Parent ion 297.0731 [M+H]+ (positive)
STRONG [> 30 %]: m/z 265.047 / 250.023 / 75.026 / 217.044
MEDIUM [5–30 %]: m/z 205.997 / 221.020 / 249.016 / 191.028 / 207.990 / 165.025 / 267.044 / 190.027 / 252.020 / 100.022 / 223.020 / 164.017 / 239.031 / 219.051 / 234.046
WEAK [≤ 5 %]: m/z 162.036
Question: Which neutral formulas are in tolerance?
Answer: C13H8N6O3 (+0.1 ppm), C13H16N2O2S2 (+1.7 ppm), C13H8F4N4 (-9.1 ppm), C13H13FN2O3S (+9.2 ppm), C10H18Cl2N4S (+9.8 ppm); 60 CHNOPSFCl formulas within 10 ppm
Question: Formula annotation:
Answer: C13H16N2O2S2
Question: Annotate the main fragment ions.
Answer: 265.047 C12H13N2OS2+; 250.023 C11H10N2OS2+; 249.016 C11H9N2OS2+; 221.020 C10H9N2S2+; 217.044 C11H9N2OS+; 207.990 C9H6NOS2+; 205.997 C9H6N2S2+; 191.028 C9H7N2OS+
Question: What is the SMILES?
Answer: COCCn1c(SC)nc2sc3c(c2c1=O)CCC3
Question: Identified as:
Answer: 11-(2-methoxyethyl)-10-(methylsulfanyl)-7-thia-9,11-diazatricyclo[6.4.0.0,2,6]dodeca-1(8),2(6),9-trien-12-one
Question: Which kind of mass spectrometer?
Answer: Bruker timsTOF Pro 2
Question: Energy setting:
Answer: 40 eV
Question: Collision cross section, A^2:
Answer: 162.7
